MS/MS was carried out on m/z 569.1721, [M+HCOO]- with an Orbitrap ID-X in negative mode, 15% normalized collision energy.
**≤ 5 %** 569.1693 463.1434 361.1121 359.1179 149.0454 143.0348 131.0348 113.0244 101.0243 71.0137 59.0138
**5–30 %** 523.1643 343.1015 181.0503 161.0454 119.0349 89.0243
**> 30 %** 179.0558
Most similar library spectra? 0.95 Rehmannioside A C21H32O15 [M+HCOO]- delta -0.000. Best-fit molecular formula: C21H32O15. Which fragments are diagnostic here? 113.0244 = hexuronic-acid or hexose ring fragment. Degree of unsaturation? 6. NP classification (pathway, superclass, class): Terpenoids / Monoterpenoids / Iridoids monoterpenoids. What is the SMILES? OC1C(O)C(CO)OC(OC2OC=CC3(OC4OC(CO)C(O)C(O)C4O)C(O)C=C(CO)C23)C1O. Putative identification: Melittoside. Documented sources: Rehmannia glutinosa, Volkameria inermis, Plantago subulata and 22 more.
